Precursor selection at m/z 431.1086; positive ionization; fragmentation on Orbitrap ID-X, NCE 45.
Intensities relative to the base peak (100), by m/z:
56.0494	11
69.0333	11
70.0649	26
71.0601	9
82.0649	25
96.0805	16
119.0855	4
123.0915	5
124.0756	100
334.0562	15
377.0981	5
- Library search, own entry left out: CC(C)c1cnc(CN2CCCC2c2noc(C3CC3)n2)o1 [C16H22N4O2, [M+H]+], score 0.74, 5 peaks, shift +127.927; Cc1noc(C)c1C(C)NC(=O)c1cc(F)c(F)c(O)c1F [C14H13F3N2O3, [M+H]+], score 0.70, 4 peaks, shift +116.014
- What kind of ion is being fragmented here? [M+H]+
- Which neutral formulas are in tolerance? C21H17ClF2N4O2 (+1.2 ppm), C11H24Cl2N10S2 (+2.2 ppm), C13H27Cl2F2N2O5P (+2.4 ppm), C13H21ClF2N6O4S (+2.7 ppm), C14H27N2O7PS2 (+3.7 ppm); 148 CHNOPSFCl formulas within 5 ppm
- Formula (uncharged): C21H17ClF2N4O2
- Major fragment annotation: 377.0981 C18H16ClF2N4O+, 334.0562 C16H11ClF2N3O+, 124.0756 C7H10NO+, 96.0805 C6H10N+, 82.0649 C5H8N+, 70.0649 C4H8N+, 69.0333 C4H5O+, 56.0494 C3H6N+
- 2D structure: c12ncnc(N3CCN(C(=O)C=C)CC3)c1cc(Cl)c(-c1c(O)cccc1F)c2F
